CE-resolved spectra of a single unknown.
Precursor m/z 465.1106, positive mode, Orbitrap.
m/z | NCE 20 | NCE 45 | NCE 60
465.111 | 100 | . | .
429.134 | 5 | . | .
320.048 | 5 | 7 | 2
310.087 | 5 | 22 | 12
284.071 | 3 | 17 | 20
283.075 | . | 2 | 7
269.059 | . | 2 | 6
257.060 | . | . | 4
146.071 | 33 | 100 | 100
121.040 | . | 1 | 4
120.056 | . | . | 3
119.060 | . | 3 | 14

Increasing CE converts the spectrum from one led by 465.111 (C22H19Cl2N8+) to one led by 146.071 (C8H8N3+).
In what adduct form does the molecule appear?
[M+H]+
Which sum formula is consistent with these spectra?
C22H18Cl2N8
Chemical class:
Diazines / Pyrimidines and pyrimidine derivatives
Deduced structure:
Cc1cnc(-c2cnc(NCCNc3ccc(C#N)cn3)nc2-c2ccc(Cl)cc2Cl)[nH]1
